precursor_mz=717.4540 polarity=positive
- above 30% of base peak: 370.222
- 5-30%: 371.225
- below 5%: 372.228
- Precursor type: [2M+Na]+
- Neutral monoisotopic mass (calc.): 347.2321
- What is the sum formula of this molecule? C18H29N5O2
- MS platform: Bruker timsTOF Pro 2
- Which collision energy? 40 eV
- Collision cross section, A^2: 264.7
